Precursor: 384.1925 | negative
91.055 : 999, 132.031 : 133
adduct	[M+HCOO]-
candidate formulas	C12H29N5O4S (+0.8 ppm), C20H25N3O2 (-1.1 ppm), C16H21N9 (+6.8 ppm), C14H27F2N3O4 (-7.9 ppm); 28 CHNOPSFCl formulas within 10 ppm
formula	C20H25N3O2
name	2-benzyl-N-[1-(pyridin-4-yl)propyl]morpholine-4-carboxamide
smiles	CCC(NC(=O)N1CCOC(Cc2ccccc2)C1)c1ccncc1
instrument	Bruker timsTOF Pro 2
collision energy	60 eV
ccs	208.4
